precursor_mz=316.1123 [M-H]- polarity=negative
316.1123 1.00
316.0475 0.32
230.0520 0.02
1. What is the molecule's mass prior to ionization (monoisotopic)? 317.1198
2. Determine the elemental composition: C16H19N3O2S
3. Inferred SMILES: Cc1cccc(C(=O)Nc2ncc(CN3CCOCC3)s2)c1
4. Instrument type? Orbitrap ID-X
5. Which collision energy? NCE 20
